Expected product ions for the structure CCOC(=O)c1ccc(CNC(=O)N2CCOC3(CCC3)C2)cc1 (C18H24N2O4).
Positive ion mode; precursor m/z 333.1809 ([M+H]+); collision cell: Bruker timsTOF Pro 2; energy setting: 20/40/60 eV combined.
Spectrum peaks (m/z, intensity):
100.077 21
107.050 20
110.097 7
128.108 100
135.045 13
163.076 13
333.181 74
